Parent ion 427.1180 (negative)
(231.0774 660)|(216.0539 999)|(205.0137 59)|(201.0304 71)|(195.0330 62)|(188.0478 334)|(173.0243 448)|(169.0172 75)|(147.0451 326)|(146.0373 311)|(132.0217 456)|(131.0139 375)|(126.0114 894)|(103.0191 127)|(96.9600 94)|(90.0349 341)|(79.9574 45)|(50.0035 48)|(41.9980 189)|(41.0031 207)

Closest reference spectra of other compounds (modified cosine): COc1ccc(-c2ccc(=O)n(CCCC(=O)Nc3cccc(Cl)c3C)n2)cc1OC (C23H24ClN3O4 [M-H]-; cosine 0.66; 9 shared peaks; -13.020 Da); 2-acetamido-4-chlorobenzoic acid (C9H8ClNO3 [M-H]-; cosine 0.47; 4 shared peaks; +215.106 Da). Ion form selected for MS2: [M-H]-. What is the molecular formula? C21H21ClN4O4. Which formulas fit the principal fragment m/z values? 231.0774 C12H11N2O3-; 195.0330 C9H8ClN2O-; 169.0172 C7H6ClN2O-; 126.0114 C6H5ClN-; 103.0191 C7H3O-; 90.0349 C6H4N-; 41.9980 CNO-; 41.0031 C2HO-. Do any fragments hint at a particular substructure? 41.9980 = cyanate. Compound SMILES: COc1ccc(-c2ccc(=O)n(CCNC(=O)Nc3ccccc3Cl)n2)cc1OC. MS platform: Orbitrap ID-X, MSn scans merged into one pseudo-MS2. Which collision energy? NCE 20/30/40/60 merged.
